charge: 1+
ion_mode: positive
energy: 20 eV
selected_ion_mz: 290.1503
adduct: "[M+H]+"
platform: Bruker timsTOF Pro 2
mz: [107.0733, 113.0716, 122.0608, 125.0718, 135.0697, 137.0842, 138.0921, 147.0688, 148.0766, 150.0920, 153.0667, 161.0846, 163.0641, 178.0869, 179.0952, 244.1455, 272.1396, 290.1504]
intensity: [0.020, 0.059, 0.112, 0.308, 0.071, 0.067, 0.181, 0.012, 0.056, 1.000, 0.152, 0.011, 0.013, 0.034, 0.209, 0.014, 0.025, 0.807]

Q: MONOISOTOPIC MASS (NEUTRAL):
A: 289.1426
Q: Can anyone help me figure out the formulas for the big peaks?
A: 179.0952 C10H13NO2+, 153.0667 C7H9N2O2+, 150.0920 C9H12NO+, 138.0921 C8H12NO+, 137.0842 C8H11NO+, 135.0697 C8H9NO+, 125.0718 C6H9N2O+, 122.0608 C7H8NO+
Q: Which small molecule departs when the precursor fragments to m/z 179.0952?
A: C5H7N2O
Q: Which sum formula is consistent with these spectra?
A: C15H19N3O3
Q: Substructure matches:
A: amide, methoxy, benzene ring, pyrazole
Q: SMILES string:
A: CCn1cc(OCC(=O)Nc2cc(C)ccc2OC)cn1
Q: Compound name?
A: 2-[(1-ethyl-1H-pyrazol-4-yl)oxy]-N-(2-methoxy-5-methylphenyl)acetamide
